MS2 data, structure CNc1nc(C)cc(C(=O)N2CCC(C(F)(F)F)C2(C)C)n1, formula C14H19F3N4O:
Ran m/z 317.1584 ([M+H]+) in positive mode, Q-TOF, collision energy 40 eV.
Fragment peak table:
Large, >30%:
95.061; 122.072
Medium, 5-30%:
81.045; 98.060; 111.061; 149.082
